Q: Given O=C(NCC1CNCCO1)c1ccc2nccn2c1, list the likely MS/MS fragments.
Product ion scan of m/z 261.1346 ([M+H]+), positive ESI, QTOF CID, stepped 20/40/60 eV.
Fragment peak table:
+++ [>30%] | 118.053, 261.135
++ [5-30%] | 78.034, 117.045, 145.042, 147.056, 162.067, 174.066
